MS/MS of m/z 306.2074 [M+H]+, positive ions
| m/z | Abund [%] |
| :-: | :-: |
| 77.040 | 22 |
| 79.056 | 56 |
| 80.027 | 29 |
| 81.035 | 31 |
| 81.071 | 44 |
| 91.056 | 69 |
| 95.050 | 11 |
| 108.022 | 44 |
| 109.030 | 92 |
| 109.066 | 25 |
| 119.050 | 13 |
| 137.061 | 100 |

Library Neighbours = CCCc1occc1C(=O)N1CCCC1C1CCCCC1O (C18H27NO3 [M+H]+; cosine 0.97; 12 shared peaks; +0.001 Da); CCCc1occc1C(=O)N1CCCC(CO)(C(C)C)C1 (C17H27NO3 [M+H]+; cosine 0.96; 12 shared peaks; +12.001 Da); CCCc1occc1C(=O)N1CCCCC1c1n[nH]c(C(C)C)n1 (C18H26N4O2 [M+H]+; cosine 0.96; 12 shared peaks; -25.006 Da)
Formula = C18H27NO3
Rdbe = 6
Groups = amide, piperidine, furan
Smiles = O=C(c1ccoc1CCC)N1CCC(OC2CCCC2)CC1
Name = 4-(cyclopentyloxy)-1-(2-propylfuran-3-carbonyl)piperidine
Instrument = Bruker timsTOF Pro 2
Collision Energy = 60 eV
Ccs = 178.2
